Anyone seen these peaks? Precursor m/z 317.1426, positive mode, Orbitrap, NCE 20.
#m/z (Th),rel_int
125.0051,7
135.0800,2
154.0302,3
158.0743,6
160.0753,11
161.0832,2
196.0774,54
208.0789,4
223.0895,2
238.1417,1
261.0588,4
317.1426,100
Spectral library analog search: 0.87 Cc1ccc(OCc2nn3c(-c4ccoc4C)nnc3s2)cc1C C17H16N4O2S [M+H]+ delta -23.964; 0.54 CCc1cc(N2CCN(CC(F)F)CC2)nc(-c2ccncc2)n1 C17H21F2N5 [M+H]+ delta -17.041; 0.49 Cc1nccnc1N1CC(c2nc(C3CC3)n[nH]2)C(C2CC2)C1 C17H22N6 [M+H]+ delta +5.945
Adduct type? [M+H]+
Anyone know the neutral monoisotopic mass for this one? 316.1358
Formula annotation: C16H20N4OS
Peak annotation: 196.0774 C8H12N4S+
Deduced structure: CCCCc1nnc2sc(COc3ccc(C)c(C)c3)nn12
